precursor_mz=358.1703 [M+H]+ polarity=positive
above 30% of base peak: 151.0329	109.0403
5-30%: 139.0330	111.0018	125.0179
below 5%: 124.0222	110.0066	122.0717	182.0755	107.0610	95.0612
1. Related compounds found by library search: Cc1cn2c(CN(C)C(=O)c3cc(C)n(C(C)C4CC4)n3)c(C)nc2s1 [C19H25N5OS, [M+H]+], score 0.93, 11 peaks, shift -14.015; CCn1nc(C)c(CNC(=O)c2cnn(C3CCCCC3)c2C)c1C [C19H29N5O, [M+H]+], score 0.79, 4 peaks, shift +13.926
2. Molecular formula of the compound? C18H23N5OS
3. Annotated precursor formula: C18H24N5OS+
4. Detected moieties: amide; imidazole; pyrazole; thiazole
5. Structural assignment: Cc1nc2sccn2c1CN(C)C(=O)c1cc(C)n(C(C)C2CC2)n1
6. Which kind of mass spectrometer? Bruker timsTOF Pro 2
7. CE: 60 eV
8. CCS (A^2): 191.5
